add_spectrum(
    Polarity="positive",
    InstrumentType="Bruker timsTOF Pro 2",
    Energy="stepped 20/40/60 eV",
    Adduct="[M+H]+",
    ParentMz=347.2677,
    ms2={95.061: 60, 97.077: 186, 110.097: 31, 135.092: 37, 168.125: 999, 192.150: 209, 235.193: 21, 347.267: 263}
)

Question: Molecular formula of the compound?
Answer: C17H30N8
Question: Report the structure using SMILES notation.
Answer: CC(C)n1nnnc1CN(C)CC1CCCN(C)C1c1cnn(C)c1
